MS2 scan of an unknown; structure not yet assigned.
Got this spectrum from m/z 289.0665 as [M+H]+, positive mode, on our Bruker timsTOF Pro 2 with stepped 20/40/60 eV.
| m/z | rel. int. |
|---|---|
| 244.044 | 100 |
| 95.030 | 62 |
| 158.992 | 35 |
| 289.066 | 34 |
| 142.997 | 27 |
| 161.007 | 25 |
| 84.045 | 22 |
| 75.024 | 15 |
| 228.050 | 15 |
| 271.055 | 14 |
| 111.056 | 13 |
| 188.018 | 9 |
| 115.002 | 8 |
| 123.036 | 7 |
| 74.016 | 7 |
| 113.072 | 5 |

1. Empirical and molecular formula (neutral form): C11H13FN2O4S
2. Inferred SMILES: c1cccc(S(=O)(=O)N2CCC(O)(C(N)=O)C2)c1F
